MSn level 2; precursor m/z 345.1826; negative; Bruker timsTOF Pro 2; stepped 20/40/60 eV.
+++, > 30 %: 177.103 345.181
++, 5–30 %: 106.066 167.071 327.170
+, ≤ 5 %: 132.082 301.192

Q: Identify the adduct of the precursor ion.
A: [M-H]-
Q: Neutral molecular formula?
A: C19H26N2O4
Q: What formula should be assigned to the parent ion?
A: C19H25N2O4-
Q: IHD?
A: 8
Q: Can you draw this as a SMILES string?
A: CCNC(=O)c1ccc(NC(=O)CC2(C(=O)O)CCCCC2)c(C)c1
